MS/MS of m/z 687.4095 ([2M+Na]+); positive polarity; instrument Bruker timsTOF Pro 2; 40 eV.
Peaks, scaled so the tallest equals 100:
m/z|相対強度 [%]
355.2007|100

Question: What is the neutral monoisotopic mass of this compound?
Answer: 332.2100
Question: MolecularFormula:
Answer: C19H28N2O3
Question: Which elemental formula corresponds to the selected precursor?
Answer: C38H56N4NaO6+
